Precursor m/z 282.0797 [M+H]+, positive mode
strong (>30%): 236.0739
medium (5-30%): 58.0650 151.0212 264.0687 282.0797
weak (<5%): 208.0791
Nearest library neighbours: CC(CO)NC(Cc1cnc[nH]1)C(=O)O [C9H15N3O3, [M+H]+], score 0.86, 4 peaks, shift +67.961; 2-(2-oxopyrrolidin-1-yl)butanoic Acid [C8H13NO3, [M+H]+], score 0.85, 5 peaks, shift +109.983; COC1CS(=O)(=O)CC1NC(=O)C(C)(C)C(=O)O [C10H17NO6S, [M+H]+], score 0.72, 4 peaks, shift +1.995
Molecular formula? C13H15NO4S
Give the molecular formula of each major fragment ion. 264.0687 C13H14NO3S+, 236.0739 C12H14NO2S+, 151.0212 C8H7OS+
Detected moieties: carboxylic acid; amide; thioether; benzene ring
Resolved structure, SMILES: CC(C)(NC(=O)C1CSc2ccccc2O1)C(=O)O
Instrument: Orbitrap ID-X
Collision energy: 15% (normalized)
